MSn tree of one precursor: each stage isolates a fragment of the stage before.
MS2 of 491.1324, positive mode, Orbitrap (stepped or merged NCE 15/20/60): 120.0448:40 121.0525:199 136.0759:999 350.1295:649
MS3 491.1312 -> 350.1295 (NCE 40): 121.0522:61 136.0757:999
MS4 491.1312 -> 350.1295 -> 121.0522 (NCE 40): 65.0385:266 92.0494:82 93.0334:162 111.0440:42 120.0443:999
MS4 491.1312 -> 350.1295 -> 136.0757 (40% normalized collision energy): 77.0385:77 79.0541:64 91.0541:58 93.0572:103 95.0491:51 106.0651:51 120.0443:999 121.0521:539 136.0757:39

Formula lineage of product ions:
C23H27N2O6S2+ -(C6H5O2S)-> C17H22N2O4S+ -(C10H15NO3S)-> C7H7NO+
C23H27N2O6S2+ -(C6H5O2S)-> C17H22N2O4S+ -(C9H12NO3S)-> C8H10NO+
{"adduct": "[M+H]+", "formula": "C23H26N2O6S2", "smiles": "COc1ccccc1N(CC(O)CN(c1ccccc1)S(C)(=O)=O)S(=O)(=O)c1ccccc1"}
